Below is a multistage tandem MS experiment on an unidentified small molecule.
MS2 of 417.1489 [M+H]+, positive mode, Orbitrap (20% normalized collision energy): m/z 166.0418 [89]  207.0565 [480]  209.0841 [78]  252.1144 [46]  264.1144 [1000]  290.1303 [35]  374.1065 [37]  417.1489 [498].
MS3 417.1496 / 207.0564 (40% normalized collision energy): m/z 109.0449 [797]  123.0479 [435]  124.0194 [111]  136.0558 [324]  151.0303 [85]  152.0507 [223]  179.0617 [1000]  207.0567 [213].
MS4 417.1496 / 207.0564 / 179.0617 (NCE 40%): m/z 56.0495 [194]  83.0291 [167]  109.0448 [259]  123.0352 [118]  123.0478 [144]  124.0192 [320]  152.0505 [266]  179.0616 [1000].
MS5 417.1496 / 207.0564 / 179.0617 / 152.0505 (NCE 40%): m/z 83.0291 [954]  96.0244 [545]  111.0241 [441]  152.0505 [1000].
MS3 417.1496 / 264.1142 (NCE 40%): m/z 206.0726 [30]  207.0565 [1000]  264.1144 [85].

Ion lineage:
C21H23ClFN4O2+, minus C11H15ClN2 gives C10H8FN2O2+, minus CO gives C9H8FN2O+, minus CHN gives C8H7FNO+
C21H23ClFN4O2+, minus C8H8ClN gives C13H15FN3O2+
{"formula": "C21H22ClFN4O2", "smiles": "O=C(c1cc(N2CCNC2=O)ccc1F)N1CCCN(c2ccccc2Cl)CC1"}
